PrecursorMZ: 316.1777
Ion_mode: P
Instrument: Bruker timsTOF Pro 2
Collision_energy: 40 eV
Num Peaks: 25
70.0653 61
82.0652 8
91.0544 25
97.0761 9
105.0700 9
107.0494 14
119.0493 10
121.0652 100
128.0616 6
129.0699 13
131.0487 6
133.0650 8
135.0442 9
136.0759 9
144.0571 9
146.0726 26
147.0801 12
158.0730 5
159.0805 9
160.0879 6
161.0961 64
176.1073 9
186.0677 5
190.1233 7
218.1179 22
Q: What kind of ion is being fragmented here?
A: [M+H]+
Q: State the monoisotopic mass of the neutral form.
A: 315.1695
Q: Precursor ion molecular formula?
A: C16H22N5O2+
Q: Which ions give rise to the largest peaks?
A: 218.1179 C13H16NO2+, 161.0961 C11H13O+, 121.0652 C8H9O+, 91.0544 C7H7+, 70.0653 C4H8N+
Q: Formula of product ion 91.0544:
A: C7H7+
Q: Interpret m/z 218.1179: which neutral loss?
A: C3H6N4
Q: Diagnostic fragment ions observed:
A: 91.0544 = benzyl/tropylium, 70.0653 = pyrrolinium (proline/pyrrolidine immonium)
Q: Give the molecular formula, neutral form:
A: C16H21N5O2
Q: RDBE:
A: 9
Q: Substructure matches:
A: amide, methoxy, benzene ring, pyrrolidine
Q: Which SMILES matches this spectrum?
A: CCc1nnnn1CC(=O)N1CCCC1c1ccc(OC)cc1
Q: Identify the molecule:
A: 2-(5-ethyl-1H-1,2,3,4-tetrazol-1-yl)-1-[2-(4-methoxyphenyl)pyrrolidin-1-yl]ethan-1-one
